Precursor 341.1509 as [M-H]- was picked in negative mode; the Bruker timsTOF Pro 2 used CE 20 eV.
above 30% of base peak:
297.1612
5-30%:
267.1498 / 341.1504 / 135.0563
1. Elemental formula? C19H22N2O4
2. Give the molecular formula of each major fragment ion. 297.1612 C18H21N2O2-, 267.1498 C17H19N2O-, 135.0563 C7H7N2O-
3. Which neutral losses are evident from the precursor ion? CO2 (carbon dioxide) to 297.1612
4. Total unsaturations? 10
5. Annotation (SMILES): Cc1cc(C)c(C(CO)NC(=O)c2ccc(C(=O)O)c(C)n2)c(C)c1
